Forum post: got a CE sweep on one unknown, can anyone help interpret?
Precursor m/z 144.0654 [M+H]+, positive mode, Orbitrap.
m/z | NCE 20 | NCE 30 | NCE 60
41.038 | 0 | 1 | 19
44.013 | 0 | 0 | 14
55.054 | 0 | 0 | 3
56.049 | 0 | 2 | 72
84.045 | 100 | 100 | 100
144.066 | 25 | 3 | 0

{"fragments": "84.045 C4H6NO+, 56.049 C3H6N+, 44.013 CH2NO+, 41.038 C3H5+", "formula": "C6H9NO3", "smiles": "O=C(O)CC1CCC(=O)N1"}
